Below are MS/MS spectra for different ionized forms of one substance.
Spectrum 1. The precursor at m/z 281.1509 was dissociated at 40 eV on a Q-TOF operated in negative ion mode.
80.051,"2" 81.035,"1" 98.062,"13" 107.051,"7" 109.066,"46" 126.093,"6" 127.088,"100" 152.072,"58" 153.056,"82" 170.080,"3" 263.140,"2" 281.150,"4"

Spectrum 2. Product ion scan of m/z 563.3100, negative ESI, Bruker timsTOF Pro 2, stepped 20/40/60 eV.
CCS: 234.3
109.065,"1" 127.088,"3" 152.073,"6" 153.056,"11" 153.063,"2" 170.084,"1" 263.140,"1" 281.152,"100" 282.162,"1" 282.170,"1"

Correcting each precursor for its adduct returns 282.1582 from 281.1509 as [M-H]-, 282.1586 from 563.3100 as [2M-H]-.
Identify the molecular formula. C14H22N2O4. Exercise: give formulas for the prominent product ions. from the [M-H]- precursor, 153.056 C8H9O3-, 152.072 C8H10NO2-, 127.088 C6H11N2O-, 109.066 C7H9O-, 98.062 C5H8NO-. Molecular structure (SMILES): NC(=O)C1CCCN(C(=O)C2CCCC(C(=O)O)C2)C1.
